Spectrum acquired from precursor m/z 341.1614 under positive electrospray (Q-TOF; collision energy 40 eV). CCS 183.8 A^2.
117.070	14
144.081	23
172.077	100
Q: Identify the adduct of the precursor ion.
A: [M+H]+
Q: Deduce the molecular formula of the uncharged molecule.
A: C18H20N4O3
Q: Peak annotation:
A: 172.077 C11H10NO+; 144.081 C10H10N+
Q: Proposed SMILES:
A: Cc1cc(C)c2cc(C(=O)N3CCOC(c4nnc(C)o4)C3)[nH]c2c1
